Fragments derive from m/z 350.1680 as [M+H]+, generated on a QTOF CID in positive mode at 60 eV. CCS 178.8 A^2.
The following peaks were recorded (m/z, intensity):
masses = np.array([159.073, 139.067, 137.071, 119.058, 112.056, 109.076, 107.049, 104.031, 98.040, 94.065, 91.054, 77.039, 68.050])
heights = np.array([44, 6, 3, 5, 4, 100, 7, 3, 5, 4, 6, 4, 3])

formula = C18H21F2N3O2
smiles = Cc1nn(C(F)F)c(C)c1CC(=O)N1Cc2ccccc2OCC1C
